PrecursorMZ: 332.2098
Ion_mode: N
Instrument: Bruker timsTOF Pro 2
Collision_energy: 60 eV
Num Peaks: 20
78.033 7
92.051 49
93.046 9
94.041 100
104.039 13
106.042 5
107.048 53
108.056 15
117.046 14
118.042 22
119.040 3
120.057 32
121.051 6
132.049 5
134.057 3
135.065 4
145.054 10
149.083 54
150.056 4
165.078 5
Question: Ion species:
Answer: [M-H]-
Question: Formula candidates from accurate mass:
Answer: C17H27N5O2 (+1.8 ppm), C17H35NOS2 (+3.2 ppm), C12H27F4N5O (+5.7 ppm), C15H26F3N5 (+9.1 ppm), C14H28F5N3 (-9.8 ppm); 13 CHNOPSFCl formulas within 10 ppm
Question: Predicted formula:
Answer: C17H27N5O2
Question: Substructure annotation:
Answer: amide; methoxy; tertiary amine; pyrrolidine
Question: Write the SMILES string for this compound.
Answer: n1nc(C2CN(CC(=O)N(C3CCCC3)C3CC3)CC2OC)c[nH]1
